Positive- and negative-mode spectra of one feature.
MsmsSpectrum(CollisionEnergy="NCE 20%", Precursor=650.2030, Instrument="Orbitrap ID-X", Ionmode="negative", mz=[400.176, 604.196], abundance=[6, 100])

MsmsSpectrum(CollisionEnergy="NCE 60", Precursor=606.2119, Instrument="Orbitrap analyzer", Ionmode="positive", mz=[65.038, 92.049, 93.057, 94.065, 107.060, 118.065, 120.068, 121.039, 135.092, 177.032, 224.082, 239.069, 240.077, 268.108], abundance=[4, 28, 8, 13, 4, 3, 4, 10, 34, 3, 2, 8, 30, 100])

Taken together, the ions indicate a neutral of 605.2048 from 650.2030 as [M+HCOO]-; 605.2046 from 606.2119 as [M+H]+.
FORMULA: C32H27F4N5O3
FRAGMENTS: from the [M+H]+ precursor, 268.108 C15H14N3O2+, 240.077 C13H10N3O2+, 135.092 C8H11N2+, 94.065 C6H8N+, 92.049 C6H6N+
SMILES: c1(OCC)ccc(-n2c(C(C)N(Cc3cccnc3)C(=O)Cc3ccc(F)c(C(F)(F)F)c3)nc3ncccc3c2=O)cc1
